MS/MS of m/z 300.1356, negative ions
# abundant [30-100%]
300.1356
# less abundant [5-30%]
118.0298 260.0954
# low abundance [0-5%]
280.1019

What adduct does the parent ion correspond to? [M-H]-
Formula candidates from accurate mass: C16H19N3O3 (+0.8 ppm), C10H25Cl2N5O (-2.5 ppm), C13H20FN3O4 (-3.0 ppm), C10H20N7O2P (+4.2 ppm); 15 CHNOPSFCl formulas within 5 ppm
Write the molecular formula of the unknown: C16H19N3O3
Suggested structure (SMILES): CC1(C)CC(NC(=O)c2cc(-c3ccccc3O)n[nH]2)CO1
Instrument: Orbitrap ID-X
Which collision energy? NCE 20%
